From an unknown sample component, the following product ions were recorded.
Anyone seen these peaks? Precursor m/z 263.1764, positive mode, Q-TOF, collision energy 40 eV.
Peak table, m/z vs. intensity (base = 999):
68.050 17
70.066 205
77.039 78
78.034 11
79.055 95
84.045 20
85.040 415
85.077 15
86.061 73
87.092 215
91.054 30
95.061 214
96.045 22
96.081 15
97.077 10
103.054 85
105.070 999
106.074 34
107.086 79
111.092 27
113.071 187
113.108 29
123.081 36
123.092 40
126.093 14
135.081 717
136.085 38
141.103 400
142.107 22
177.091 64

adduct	[M+H]+
formula	C15H22N2O2
groups	amide, primary amine, benzene ring, pyrrolidine
smiles	Cc1ccc(OCCC(=O)N2CCC(N)C2)c(C)c1
